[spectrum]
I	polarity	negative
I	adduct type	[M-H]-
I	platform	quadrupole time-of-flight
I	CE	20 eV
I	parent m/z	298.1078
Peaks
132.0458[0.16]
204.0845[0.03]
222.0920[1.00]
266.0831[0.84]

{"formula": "C17H17NO4", "smiles": "COC(=O)Cc1ccccc1NC(=O)c1ccoc1C1CC1", "name": "methyl 2-[2-(2-cyclopropylfuran-3-amido)phenyl]acetate"}
